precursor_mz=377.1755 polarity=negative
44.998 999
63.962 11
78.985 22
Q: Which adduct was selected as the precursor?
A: [M+HCOO]-
Q: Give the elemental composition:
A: C15H28N2O4S
Q: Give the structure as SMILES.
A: CS(=O)(=O)C1CCCN(C(=O)NCCC2CCOCC2)CC1
Q: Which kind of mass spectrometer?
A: Orbitrap ID-X
Q: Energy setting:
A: NCE 60%
